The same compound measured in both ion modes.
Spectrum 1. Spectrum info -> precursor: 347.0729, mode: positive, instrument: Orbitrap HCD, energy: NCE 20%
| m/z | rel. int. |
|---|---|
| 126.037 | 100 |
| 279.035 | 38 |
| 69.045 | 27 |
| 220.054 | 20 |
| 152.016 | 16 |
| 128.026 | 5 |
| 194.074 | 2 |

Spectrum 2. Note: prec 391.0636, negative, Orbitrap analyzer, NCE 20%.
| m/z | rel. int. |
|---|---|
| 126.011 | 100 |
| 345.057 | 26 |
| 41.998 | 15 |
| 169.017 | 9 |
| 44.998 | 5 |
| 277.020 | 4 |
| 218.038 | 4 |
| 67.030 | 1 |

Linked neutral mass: 346.0656 from 347.0729 as [M+H]+, 346.0654 from 391.0636 as [M+HCOO]-
Top-ranked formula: C16H15ClN4OS
Major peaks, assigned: from the [M+H]+ precursor, 279.035 C13H12ClN2OS+, 220.054 C10H10N3OS+, 152.016 C7H6NOS+, 126.037 C6H8NS+, 69.045 C3H5N2+
Molecular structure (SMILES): O=C(NCC(c1ccsc1)n1cccn1)Nc1ccccc1Cl
